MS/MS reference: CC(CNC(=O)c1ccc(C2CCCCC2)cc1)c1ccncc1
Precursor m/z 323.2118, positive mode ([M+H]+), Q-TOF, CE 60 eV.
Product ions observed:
m/z 77.0388 (I=2) = C6H5+
m/z 79.0419 (I=2) = C5H5N+
m/z 80.0496 (I=3) = C5H6N+
m/z 91.0546 (I=4) = C7H7+
m/z 92.0498 (I=3) = C6H6N+
m/z 93.0573 (I=4) = C6H7N+
m/z 93.0702 (I=3)
m/z 104.0504 (I=6) = C7H6N+
m/z 105.0575 (I=6) = C7H7N+
m/z 118.0657 (I=7) = C8H8N+
m/z 119.0731 (I=3) = C8H9N+
m/z 120.0813 (I=100) = C8H10N+
m/z 187.1133 (I=2) = C13H15O+
